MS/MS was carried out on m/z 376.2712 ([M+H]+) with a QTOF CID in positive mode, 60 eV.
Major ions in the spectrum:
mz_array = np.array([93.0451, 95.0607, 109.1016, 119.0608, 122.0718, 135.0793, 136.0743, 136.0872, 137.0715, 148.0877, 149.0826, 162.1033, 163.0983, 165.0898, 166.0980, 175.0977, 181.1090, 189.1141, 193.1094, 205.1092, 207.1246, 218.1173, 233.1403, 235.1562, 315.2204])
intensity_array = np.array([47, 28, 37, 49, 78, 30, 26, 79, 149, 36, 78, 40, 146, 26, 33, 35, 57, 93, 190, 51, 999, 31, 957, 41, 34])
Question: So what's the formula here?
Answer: C20H33N5O2
Question: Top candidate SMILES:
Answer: C(N1CCN(c2cc(N3CCOCC3)ncn2)CC1)C1(O)CCC(C)CC1
